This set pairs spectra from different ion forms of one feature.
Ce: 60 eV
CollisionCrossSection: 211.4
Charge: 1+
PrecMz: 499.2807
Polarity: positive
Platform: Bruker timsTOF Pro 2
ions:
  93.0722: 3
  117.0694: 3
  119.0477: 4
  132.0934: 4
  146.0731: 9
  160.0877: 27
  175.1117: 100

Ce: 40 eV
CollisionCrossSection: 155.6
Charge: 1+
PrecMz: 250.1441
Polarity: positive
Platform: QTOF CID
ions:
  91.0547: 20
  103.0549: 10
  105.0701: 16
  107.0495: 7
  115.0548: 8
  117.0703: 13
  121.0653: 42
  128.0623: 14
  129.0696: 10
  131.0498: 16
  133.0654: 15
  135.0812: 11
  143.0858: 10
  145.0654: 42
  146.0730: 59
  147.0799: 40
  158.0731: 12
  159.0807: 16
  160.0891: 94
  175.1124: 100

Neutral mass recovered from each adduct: 249.1367 from 499.2807 as [2M+H]+, 249.1368 from 250.1441 as [M+H]+.
Determine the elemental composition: C14H19NO3
Dominant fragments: from the [M+H]+ precursor, 175.1124 C12H15O+, 160.0891 C11H12O+, 146.0730 C10H10O+, 145.0654 C10H9O+, 121.0653 C8H9O+
Title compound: 2-hydroxy-N-[(6-methoxy-1,2,3,4-tetrahydronaphthalen-1-yl)methyl]acetamide
Annotated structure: COc1ccc2c(c1)CCCC2CNC(=O)CO
